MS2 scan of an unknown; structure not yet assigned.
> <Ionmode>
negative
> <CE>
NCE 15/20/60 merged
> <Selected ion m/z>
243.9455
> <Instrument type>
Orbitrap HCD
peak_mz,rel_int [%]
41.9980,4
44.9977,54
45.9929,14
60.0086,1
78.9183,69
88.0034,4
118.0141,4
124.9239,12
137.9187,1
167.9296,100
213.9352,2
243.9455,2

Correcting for [M+HCOO]-, the parent compound comes out at 243.9455 - 44.9982 = 198.9473 Da.
Allowing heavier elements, C3H6BrNO4 fits at -3.6 ppm (RDBE 1).
My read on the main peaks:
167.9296 C2H3BrNO3-, loss of C2H4O3
118.0141 C3H4NO4-, loss of CH3BrO2
88.0034 C2H2NO3-, loss of C2H5BrO3
78.9183 Br-, loss of C4H7NO6; bromide
45.9929 NO2-, loss of C4H7BrO4
41.9980 CNO-, loss of C3H7BrO5
Structural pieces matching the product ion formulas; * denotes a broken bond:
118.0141 *C(CO)(CO)[N+](=O)[O-]
The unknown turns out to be bronopol; its formula is C3H6BrNO4 and its SMILES is O=[N+]([O-])C(Br)(CO)CO.
Molecule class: Organic nitro compounds
